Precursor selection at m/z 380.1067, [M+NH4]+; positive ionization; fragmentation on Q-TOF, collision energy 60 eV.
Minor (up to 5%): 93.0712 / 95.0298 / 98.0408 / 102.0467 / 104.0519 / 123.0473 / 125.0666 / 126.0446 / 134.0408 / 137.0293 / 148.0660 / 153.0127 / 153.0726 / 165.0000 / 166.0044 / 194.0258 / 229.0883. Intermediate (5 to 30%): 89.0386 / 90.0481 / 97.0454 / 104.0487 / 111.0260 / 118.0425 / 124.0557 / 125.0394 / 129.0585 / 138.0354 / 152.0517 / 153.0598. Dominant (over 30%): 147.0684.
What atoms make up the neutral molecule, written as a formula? C17H15FN2O4S. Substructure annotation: lactam, aniline nitrogen, sulfonamide, benzene ring, aryl fluoride. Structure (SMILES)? O=C1NCCc2ccc(S(=O)(=O)N3CCOc4ccc(F)cc43)cc21.
